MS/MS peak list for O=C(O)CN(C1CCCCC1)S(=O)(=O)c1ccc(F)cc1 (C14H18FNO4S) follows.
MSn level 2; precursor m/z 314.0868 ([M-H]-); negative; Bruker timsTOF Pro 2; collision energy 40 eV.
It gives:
strong (>30%): 95.0305 158.9923
medium (5-30%): 256.0827
weak (<5%): 111.0252
CCS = 170.2
